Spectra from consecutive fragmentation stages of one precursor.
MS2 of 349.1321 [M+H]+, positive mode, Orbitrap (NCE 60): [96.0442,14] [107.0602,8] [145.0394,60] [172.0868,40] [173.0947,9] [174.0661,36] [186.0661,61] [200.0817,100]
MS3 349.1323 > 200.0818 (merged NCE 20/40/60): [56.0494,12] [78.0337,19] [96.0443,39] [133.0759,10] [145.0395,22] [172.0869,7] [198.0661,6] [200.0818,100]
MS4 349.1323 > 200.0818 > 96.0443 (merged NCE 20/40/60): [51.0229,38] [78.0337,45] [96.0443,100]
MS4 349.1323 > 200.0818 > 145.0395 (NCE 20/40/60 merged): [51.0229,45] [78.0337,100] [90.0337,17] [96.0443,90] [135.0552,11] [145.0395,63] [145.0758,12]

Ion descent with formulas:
C16H21N4O3S+ -(C5H11NO2S)-> C11H10N3O+ -(C3H5N)-> C8H5N2O+
Question: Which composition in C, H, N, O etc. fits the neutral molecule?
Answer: C16H20N4O3S
Question: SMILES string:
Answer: CN(CC1CN(c2cc(=O)n3ccccc3n2)C1)S(=O)(=O)C1CC1
Question: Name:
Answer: N-methyl-N-[(1-{4-oxo-4H-pyrido[1,2-a]pyrimidin-2-yl}azetidin-3-yl)methyl]cyclopropanesulfonamide
